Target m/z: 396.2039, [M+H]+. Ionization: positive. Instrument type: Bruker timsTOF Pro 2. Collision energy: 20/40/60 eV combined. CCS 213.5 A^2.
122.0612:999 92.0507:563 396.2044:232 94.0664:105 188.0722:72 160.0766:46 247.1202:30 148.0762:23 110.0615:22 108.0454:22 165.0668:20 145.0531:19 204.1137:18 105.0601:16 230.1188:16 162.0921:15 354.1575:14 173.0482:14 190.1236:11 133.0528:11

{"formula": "C21H25N5O3", "fragments": "122.0612 C7H8NO+, 94.0664 C6H8N+, 92.0507 C6H6N+", "smiles": "CCc1c(C(=O)NCc2cccnc2OC)nnn1-c1ccc(OC(C)C)cc1"}
